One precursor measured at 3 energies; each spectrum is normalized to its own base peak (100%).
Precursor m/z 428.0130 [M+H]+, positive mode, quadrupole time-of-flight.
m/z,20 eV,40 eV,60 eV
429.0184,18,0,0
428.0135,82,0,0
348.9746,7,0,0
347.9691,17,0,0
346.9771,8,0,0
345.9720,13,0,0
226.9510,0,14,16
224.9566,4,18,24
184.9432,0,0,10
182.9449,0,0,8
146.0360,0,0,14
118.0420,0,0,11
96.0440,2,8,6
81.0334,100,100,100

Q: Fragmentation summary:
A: 345.9720 C15H9BrNO4+, 224.9566 C9H6BrO2+, 146.0360 C9H6O2+, 118.0420 C8H6O+, 81.0334 C5H5O+
Q: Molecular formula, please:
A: C20H14BrNO5
Q: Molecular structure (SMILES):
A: O=C(c1cc(=O)c2cc(Br)ccc2o1)N(Cc1ccco1)Cc1ccco1
